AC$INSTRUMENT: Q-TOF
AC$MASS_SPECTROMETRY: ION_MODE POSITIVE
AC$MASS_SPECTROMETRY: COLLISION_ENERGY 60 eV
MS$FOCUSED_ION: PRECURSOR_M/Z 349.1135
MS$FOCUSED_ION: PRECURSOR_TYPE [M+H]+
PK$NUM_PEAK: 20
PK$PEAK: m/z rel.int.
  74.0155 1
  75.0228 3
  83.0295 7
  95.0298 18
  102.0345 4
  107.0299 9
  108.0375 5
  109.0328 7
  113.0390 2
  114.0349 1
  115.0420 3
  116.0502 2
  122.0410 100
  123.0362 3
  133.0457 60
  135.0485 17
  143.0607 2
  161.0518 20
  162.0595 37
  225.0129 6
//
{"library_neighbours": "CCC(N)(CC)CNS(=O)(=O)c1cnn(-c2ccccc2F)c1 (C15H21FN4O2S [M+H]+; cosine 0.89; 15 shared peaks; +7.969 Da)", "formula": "C16H17FN4O2S", "fragments": "225.0129 C9H6FN2O2S+; 162.0595 C6H12NO2S+; 161.0518 C9H6FN2+; 95.0298 C6H4F+; 75.0228 C6H3+", "groups": "nitrile; sulfonamide; benzene ring; pyrazole; aryl fluoride", "name": "N-(cyanomethyl)-N-cyclopentyl-1-(2-fluorophenyl)-1H-pyrazole-4-sulfonamide", "smiles": "N#CCN(C1CCCC1)S(=O)(=O)c1cnn(-c2ccccc2F)c1"}
